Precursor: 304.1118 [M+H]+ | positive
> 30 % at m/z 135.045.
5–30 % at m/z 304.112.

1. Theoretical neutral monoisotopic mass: 303.1041
2. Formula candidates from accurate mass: C15H17N3O2S (+1.2 ppm), C8H17F3N5O2P (-8.8 ppm), C13H16F3N3S (+9.3 ppm); 45 CHNOPSFCl formulas within 10 ppm
3. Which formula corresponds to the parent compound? C15H17N3O2S
4. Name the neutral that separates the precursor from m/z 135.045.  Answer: C7H11N3S
5. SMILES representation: COc1ccc(C(=O)N2CCN(c3nccs3)CC2)cc1
6. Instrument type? Bruker timsTOF Pro 2
7. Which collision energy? 20 eV
8. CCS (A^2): 169.5
